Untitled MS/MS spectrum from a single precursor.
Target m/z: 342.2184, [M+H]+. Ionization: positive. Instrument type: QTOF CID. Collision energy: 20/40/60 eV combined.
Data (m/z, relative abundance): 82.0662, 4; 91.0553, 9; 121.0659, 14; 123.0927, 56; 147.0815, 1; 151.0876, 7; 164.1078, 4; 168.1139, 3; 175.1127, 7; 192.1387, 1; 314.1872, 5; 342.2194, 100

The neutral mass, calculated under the [M+H]+ assumption, is 342.2184 - 1.0073 = 341.2111 Da.
Even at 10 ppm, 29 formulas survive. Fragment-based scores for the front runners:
C17H28FN3O3 -1.0 ppm, 100%
C20H27N3O2 +2.3 ppm, 100%
C15H28ClN7 +4.8 ppm, 97%
C13H24FN9O +6.9 ppm, 100%
C17H31N3O2S -7.5 ppm, 96%
C20H27N3O2 or C17H28FN3O3? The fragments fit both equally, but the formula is C20H27N3O2 (+2.3 ppm, RDBE 9).
Peak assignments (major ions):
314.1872 C18H24N3O2+, loss of ethylene (C2H4)
175.1127 C12H15O+, loss of C8H13N3O
168.1139 C8H14N3O+, loss of C12H14O
164.1078 C10H14NO+, loss of C10H14N2O
151.0876 C8H11N2O+, loss of C12H17NO
123.0927 C7H11N2+, loss of C13H17NO2
121.0659 C8H9O+, loss of C12H19N3O
91.0553 C7H7+, loss of C13H21N3O2
82.0662 C5H8N+, loss of C15H20N2O2
Substructures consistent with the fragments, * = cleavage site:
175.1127 *CC1(c2ccccc2OC)CCC1
168.1139 *NC(=O)Cc1c(C)nn(C)c1C
151.0876 *C(=O)Cc1c(C)nn(C)c1C
123.0927 *Cc1c(C)nn(C)c1C
This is N-{[1-(2-methoxyphenyl)cyclobutyl]methyl}-2-(1,3,5-trimethyl-1H-pyrazol-4-yl)acetamide (C20H27N3O2): n1c(C)c(CC(=O)NCC2(c3ccccc3OC)CCC2)c(C)n1C
